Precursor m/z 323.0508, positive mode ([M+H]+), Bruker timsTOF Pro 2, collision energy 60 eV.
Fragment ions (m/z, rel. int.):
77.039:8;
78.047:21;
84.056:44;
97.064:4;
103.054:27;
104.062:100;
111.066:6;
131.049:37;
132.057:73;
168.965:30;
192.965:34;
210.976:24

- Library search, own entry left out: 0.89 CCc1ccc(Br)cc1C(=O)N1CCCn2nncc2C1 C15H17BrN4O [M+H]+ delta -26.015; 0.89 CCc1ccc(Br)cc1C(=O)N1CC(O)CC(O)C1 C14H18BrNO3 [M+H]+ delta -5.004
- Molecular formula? C13H15BrN4O
- Which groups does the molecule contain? amide, benzene ring, aryl bromide
- Structure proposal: n1ncc(CNC(=O)c2cc(Br)ccc2CC)n1C
